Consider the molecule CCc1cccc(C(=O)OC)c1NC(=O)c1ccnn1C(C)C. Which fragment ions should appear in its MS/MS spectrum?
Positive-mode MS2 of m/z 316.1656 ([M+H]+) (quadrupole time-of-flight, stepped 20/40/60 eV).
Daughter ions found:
peak | m/z | RA %
1 | 95.024 | 41
2 | 128.050 | 6
3 | 148.076 | 3
4 | 156.045 | 17
5 | 167.074 | 11
6 | 174.055 | 5
7 | 178.066 | 3
8 | 194.067 | 3
9 | 196.082 | 4
10 | 224.082 | 8
11 | 242.093 | 100
12 | 316.167 | 4
